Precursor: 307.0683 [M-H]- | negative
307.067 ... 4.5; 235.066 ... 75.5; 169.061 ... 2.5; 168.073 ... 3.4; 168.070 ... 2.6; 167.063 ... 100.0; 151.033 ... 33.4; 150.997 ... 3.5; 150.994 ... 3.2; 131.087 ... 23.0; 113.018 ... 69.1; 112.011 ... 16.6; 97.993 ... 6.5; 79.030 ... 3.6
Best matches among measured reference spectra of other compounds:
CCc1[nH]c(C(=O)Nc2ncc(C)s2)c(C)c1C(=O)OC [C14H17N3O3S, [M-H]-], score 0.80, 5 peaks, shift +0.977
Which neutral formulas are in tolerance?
C15H17ClN2OS (+1.8 ppm), C14H22Cl2OS (-4.1 ppm), C8H14ClFN8S (+6.8 ppm); 70 CHNOPSFCl formulas within 10 ppm
Predicted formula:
C15H17ClN2OS
Major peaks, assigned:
168.073 C8H12N2S-, 167.063 C10H12Cl-, 151.033 C7H7N2S-, 150.997 C6H3N2OS-, 150.994 C8H4ClO-, 131.087 C10H11-, 113.018 C4H5N2S-, 112.011 C4H4N2S-
Compound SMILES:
Cc1csc(NC(=O)C(c2ccc(Cl)cc2)C(C)C)n1
Instrument:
Bruker timsTOF Pro 2
Which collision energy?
40 eV
Collision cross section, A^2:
176.9
